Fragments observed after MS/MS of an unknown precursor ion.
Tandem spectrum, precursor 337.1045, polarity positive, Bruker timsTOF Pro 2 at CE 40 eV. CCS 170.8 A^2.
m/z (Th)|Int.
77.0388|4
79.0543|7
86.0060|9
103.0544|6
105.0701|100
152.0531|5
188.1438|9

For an [M+H]+ ion, the uncharged species has mass 337.1045 - 1.0073 = 336.0972 Da.
Only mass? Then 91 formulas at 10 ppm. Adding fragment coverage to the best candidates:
C14H14F2N6S +1.0 ppm, 93%
C13H21FN2O3S2 -1.6 ppm, 100%
C16H20N2O2S2 +1.8 ppm, 100%
C11H15F3N6OS -2.4 ppm, 93%
Rather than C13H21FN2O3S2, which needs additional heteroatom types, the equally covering C16H20N2O2S2 is selected (+1.8 ppm, RDBE 8).
Assigned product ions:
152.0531 C8H10NS+, loss of C8H11NO2S
105.0701 C8H9+, loss of C8H12N2O2S2
103.0544 C8H7+, loss of C8H14N2O2S2
86.0060 C3H4NS+, loss of C13H17NO2S
79.0543 C6H7+, loss of C10H14N2O2S2
77.0388 C6H5+, loss of C10H16N2O2S2; phenyl
Verdict: O=S(=O)(CCc1ccccc1)N1CCCCC1c1nccs1 (formula C16H20N2O2S2).
